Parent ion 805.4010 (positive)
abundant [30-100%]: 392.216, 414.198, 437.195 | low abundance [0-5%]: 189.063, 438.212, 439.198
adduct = [2M+Na]+
formula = C21H27F2N3O2
instrument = Bruker timsTOF Pro 2
collision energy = stepped 20/40/60 eV
ccs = 266.3
